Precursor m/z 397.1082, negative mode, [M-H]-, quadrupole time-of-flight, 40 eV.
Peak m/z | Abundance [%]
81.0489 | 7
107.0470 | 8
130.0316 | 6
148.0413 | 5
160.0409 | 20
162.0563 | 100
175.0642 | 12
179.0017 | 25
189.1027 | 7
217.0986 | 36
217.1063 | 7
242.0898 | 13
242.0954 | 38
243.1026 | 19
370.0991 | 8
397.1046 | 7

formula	C20H19ClN4O3
name	3-(4-{[5-(2-chlorophenyl)-1,3,4-oxadiazol-2-yl]methyl}piperazine-1-carbonyl)phenol
smiles	O=C(c1cccc(O)c1)N1CCN(Cc2nnc(-c3ccccc3Cl)o2)CC1
